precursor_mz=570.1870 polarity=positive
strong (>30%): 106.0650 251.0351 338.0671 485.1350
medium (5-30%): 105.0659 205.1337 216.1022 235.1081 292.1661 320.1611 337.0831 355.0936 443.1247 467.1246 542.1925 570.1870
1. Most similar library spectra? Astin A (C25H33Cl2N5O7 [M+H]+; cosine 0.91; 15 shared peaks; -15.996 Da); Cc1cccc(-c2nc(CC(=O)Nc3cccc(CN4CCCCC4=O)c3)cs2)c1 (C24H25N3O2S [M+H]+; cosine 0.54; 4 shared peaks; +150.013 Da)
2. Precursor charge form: [M+H]+
3. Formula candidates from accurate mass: C19H38F2N3O8PS2 (-1.5 ppm), C25H33Cl2N5O6 (-1.9 ppm), C30H36NO4PS2 (-4.6 ppm); 282 CHNOPSFCl formulas within 5 ppm
4. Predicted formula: C25H33Cl2N5O6
5. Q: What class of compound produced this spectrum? Organic acids and derivatives > Peptidomimetics > Hybrid peptides
6. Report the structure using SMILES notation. C1(CC)NC(=O)C2C(Cl)C(Cl)CN2C(=O)C(CC)NC(=O)CC(c2ccccc2)NC(=O)C(CO)NC1=O
7. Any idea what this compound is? actinc
8. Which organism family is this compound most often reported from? Asteraceae
9. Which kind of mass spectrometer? Orbitrap ID-X
10. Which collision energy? NCE 20
